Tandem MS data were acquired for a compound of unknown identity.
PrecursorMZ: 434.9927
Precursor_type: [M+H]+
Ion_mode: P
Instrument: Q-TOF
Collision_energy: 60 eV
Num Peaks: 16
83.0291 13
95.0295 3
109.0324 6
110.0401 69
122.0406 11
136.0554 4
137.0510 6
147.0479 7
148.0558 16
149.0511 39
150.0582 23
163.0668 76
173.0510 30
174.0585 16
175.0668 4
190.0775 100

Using [M+H]+, the arithmetic 434.9927 - 1.0073 gives 433.9854 Da for M.
The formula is C17H12BrFN4O2S (+1.4 ppm, RDBE 13).
Here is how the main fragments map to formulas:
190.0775 C10H9FN3+, loss of C7H4BrNO2S
175.0668 C10H8FN2+, loss of C7H5BrN2O2S
173.0510 C10H6FN2+, loss of C7H7BrN2O2S
163.0668 C9H8FN2+, loss of C8H5BrN2O2S
Candidate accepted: Cc1cc(NS(=O)(=O)c2cc(Br)cc(C#N)c2)n(-c2ccc(F)cc2)n1, C17H12BrFN4O2S.
